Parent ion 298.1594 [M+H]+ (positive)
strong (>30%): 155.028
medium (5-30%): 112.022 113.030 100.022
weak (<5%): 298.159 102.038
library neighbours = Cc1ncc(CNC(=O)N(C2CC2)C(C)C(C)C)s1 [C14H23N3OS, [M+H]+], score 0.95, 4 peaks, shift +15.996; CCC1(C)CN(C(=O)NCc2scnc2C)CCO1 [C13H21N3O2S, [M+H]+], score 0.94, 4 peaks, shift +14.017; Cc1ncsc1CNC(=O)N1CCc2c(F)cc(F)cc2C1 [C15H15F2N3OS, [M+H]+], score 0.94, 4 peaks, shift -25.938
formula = C14H23N3O2S
fragments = 155.028 C6H7N2OS+; 113.030 C5H7NS+; 112.022 C5H6NS+; 100.022 C4H6NS+
name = 3-[(4-methyl-1,3-thiazol-5-yl)methyl]-1-(2,2,5,5-tetramethyloxolan-3-yl)urea
smiles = Cc1ncsc1CNC(=O)NC1CC(C)(C)OC1(C)C
instrument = Bruker timsTOF Pro 2
collision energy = 40 eV
ccs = 179.6
